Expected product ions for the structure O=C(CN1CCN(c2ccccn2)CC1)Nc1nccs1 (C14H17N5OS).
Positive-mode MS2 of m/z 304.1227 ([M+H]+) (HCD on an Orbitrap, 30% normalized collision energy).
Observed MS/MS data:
LARGE [over 30%]: [176.1179 [C10H14N3+], 121.0756 [C7H9N2+]]
MEDIUM [5 to 30%]: [147.0913 [C9H11N2+], 304.1228 [C14H18N5OS+], 204.1129 [C11H14N3O+]]
SMALL [up to 5%]: [82.0647 [C5H8N+], 95.0599 [C5H7N2+], 101.0164 [C3H5N2S+]]
